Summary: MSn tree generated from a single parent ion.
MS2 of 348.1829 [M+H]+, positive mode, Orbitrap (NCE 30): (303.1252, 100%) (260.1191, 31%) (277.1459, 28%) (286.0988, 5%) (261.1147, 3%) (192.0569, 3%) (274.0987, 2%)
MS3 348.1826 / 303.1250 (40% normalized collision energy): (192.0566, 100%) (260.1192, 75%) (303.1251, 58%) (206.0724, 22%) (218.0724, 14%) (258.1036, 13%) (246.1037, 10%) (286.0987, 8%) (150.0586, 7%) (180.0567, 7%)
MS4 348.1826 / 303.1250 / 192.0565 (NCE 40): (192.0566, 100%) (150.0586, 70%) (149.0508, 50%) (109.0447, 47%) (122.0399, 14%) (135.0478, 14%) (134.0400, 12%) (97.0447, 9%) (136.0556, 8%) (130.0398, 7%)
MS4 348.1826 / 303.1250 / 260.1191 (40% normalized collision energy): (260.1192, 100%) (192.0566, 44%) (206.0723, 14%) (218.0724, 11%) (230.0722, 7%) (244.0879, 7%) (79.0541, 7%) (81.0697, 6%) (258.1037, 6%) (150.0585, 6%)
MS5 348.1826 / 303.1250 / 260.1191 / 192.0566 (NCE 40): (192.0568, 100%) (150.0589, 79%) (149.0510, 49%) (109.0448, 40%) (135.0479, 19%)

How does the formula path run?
C17H23FN5O2+, minus C2H7N gives C15H16FN4O2+, minus C6H9NO gives C9H7FN3O+
C17H23FN5O2+, minus C2H7N gives C15H16FN4O2+, minus CHNO gives C14H15FN3O+, minus C5H8 gives C9H7FN3O+
- State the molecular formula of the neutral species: C17H22FN5O2
- Canonical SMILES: CCNC(=O)N1CCC(Cc2n[nH]c(=O)n2-c2ccccc2F)CC1
